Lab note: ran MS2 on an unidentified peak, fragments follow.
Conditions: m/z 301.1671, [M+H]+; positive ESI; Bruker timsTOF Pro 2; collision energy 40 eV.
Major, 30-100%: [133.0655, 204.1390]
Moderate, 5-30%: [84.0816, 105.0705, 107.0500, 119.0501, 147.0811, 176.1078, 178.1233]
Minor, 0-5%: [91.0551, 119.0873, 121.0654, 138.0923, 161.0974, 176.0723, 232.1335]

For [M+H]+ the neutral molecule weighs 301.1671 - 1.0073 = 300.1598.
Against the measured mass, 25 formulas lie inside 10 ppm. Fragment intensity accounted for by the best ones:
C13H21FN4O3 +0.2 ppm, 100%
C9H20N10S +1.7 ppm, 100%
C16H20N4O2 +4.0 ppm, 100%
C13H24N4O2S -7.2 ppm, 99%
Same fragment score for C16H20N4O2 and C9H20N10S; reported formula C16H20N4O2 (error +4.0 ppm, RDBE 9).
How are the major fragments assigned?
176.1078 C11H14NO+, loss of C5H7N3O
107.0500 C7H7O+, loss of C9H14N4O
84.0816 C5H10N+, loss of C11H11N3O2
Identified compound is 2-methyl-N-[(1S,3R)-3-[(5-methyl-1,3,4-oxadiazol-2-yl)methyl]cyclopentyl]pyridine-3-carboxamide; C16H20N4O2; C1CC(Cc2nnc(C)o2)CC1NC(=O)c1cccnc1C
